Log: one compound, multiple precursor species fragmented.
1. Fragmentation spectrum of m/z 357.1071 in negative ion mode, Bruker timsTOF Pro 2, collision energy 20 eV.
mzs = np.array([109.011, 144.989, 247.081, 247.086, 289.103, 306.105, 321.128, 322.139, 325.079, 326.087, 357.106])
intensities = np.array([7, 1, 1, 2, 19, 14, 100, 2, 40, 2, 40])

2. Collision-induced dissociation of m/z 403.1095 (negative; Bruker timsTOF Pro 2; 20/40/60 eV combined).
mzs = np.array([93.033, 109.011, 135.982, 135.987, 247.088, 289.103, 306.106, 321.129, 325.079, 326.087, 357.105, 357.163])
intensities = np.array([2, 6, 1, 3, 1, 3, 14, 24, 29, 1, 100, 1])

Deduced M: 358.1144 from 357.1071 as [M-H]-, 358.1113 from 403.1095 as [M+HCOO]-.
Formula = C16H23ClN2O3S
Fragments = from the [M-H]- precursor, 325.079 C15H18ClN2O2S-, 321.128 C16H21N2O3S-, 306.105 C15H18N2O3S-, 109.011 C6H5S-
Smiles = COCCC(=O)N1CCC(NC(=O)C(C)c2ccc(Cl)s2)CC1
